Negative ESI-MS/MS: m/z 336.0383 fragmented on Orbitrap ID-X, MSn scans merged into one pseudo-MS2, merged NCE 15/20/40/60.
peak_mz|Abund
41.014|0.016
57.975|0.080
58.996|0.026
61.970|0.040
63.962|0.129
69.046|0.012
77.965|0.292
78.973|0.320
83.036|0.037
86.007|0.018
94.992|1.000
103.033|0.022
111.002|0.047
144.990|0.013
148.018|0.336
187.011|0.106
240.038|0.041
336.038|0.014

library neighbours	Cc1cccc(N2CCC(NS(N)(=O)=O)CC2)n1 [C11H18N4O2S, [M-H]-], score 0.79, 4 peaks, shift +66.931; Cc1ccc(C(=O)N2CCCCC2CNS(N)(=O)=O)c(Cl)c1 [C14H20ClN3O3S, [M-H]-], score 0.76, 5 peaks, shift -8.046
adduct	[M-H]-
formula	C8H15N7O2S3
fragments	240.038 C8H10N5S2-, 187.011 C5H7N4S2-, 148.018 C3H6N3O2S-, 111.002 C4H3N2S-, 78.973 HNO2S-, 77.965 NO2S-, 63.962 O2S-, 61.970 NOS-
smiles	NC(N)=Nc1nc(CSCCC(N)=NS(N)(=O)=O)cs1
name	famotidine
